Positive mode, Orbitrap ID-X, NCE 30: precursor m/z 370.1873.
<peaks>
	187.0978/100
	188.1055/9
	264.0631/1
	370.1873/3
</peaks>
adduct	[M+H]+
formula	C19H23N5O3
fragments	188.1055 C10H12N4+, 187.0978 C10H11N4+
class	Benzodiazines
smiles	COc1cc(NCc2ccc3nc(N)nc(N)c3c2C)cc(OC)c1OC
name	trimetrexate
